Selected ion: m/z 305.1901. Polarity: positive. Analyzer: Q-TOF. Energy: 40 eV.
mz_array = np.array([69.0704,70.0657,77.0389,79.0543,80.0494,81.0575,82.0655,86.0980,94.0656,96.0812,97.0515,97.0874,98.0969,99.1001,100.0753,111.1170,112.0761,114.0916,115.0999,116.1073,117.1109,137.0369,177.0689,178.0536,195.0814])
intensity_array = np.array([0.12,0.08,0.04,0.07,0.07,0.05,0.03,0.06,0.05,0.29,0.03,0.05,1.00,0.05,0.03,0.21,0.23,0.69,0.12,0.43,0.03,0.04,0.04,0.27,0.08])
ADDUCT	[M+H]+
FORMULA	C14H28N2O3S
SMILES	CC1CN(S(=O)(=O)NC2CCCC(C)C2C)CC(C)O1
